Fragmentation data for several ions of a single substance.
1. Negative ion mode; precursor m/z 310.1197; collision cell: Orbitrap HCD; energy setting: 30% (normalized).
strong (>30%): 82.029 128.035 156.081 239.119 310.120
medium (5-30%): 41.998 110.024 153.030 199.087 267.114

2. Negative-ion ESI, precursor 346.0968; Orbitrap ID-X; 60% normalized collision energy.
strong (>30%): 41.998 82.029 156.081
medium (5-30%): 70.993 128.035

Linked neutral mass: 311.1270 from 310.1197 as [M-H]-; 311.1274 from 346.0968 as [M+Cl]-
- Neutral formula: C17H17N3O3
- Main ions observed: from the [M+Cl]- precursor, 156.081 C11H10N-, 82.029 C4H4NO-, 41.998 CNO-
- Tentative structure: Cc1ccc2nc(C)cc(C(=O)NC3CCC(=O)NC3=O)c2c1
